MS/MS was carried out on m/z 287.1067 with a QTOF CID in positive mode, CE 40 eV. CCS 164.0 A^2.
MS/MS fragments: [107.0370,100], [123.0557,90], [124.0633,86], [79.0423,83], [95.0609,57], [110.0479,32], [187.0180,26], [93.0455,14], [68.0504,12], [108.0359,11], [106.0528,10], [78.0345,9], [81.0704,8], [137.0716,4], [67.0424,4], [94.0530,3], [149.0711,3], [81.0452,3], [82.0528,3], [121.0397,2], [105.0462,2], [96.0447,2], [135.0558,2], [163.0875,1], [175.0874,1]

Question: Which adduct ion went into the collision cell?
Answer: [M+H]+
Question: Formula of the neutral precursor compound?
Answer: C12H18N2O4S
Question: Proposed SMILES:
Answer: c1ccc(NS(=O)(=O)CC2CCCCO2)c(OC)n1
